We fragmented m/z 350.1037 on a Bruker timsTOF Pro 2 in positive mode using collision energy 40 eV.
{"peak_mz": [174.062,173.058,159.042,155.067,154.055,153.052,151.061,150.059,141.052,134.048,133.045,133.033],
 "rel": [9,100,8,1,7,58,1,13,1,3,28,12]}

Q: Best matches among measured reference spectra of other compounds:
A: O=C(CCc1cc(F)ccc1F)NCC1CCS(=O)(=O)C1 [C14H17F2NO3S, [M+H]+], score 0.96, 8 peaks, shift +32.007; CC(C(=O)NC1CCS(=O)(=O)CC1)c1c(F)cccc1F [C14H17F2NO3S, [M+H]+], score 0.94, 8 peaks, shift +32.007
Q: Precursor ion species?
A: [M+H]+
Q: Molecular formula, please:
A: C15H18F3NO3S
Q: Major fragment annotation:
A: 173.058 C9H8F3+, 159.042 C8H6F3+, 150.059 C5H12NO2S+, 133.033 C5H9O2S+
Q: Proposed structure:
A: O=C(CCc1cccc(C(F)(F)F)c1)NC1CCS(=O)(=O)CC1
Q: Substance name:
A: N-(1,1-dioxo-1lambda6-thian-4-yl)-3-[3-(trifluoromethyl)phenyl]propanamide
